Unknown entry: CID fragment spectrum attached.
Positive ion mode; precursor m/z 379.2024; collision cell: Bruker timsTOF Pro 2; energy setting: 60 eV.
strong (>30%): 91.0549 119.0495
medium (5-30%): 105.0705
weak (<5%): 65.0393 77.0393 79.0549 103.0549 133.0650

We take [M+H]+, so the intact neutral weighs 379.2024 - 1.0073 = 378.1951 Da.
formula_candidates=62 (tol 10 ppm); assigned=C23H26N2O3; error=+2.1 ppm; rdbe=12
Interpretation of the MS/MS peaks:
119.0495 C8H7O+, loss of C15H20N2O2
105.0705 C8H9+, loss of C15H18N2O3
91.0549 C7H7+, loss of C16H20N2O3; benzyl/tropylium
The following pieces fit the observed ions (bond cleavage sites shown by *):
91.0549 *c1ccc(C)cc1
The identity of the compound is Cc1ccc(C(=O)N2CCCC(C(=O)NCc3ccc4c(c3)COC4)C2)cc1, formula C23H26N2O3.
